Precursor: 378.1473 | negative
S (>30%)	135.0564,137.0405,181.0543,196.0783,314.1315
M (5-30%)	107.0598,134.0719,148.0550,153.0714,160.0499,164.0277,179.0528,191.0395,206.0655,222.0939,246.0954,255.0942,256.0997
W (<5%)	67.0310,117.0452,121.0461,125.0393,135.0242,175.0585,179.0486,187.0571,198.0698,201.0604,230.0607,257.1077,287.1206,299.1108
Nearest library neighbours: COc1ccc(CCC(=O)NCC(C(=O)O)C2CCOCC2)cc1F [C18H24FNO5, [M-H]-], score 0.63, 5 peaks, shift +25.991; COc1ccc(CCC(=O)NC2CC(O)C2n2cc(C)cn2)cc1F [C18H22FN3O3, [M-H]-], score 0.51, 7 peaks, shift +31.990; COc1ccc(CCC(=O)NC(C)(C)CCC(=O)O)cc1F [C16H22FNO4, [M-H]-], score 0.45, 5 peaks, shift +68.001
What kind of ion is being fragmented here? [M+HCOO]-
Theoretical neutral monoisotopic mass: 333.1489
Candidate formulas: C17H20FN3O3 (+0.7 ppm), C8H25FN7O2PS (-6.3 ppm), C15H19F4N3O (+8.0 ppm), C14H24FN3O3S (-9.4 ppm); 46 CHNOPSFCl formulas within 10 ppm
Which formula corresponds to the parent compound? C17H20FN3O3
Any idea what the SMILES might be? COc1ccc(CCC(=O)NC2CC(O)C2n2cccn2)cc1F
Instrument: Bruker timsTOF Pro 2
Collision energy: 40 eV
Collision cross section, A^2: 186.1
